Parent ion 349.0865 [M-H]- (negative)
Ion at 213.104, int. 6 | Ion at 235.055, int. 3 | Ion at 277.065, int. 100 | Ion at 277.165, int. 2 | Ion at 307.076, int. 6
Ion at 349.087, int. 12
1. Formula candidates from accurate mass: C16H18N2O5S (+0.4 ppm), C10H24Cl2N4O3S (-2.4 ppm), C17H11FN6O2 (+2.9 ppm), C12H9F3N10 (-7.4 ppm), C10H16FN6O5P (+9.7 ppm); 113 CHNOPSFCl formulas within 10 ppm
2. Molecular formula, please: C16H18N2O5S
3. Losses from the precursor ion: C2H2O (ketene) to 307.076
4. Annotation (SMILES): CC(=O)Nc1ccc(S(=O)(=O)N(C)CCC(=O)O)c2ccccc12
5. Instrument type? Bruker timsTOF Pro 2
6. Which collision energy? 20 eV
7. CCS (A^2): 170.3
